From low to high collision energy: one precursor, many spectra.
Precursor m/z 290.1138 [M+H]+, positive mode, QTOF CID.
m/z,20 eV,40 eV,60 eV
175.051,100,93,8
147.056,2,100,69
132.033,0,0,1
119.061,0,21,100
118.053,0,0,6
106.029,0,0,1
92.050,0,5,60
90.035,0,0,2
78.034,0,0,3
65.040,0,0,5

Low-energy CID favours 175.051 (C9H7N2O2+), whereas high-energy CID favours 119.061 (C7H7N2+).
Q: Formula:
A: C14H15N3O4
Q: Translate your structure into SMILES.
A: Cn1c(=O)[nH]c2ccc(C(=O)N3CCCC3C(=O)O)cc21
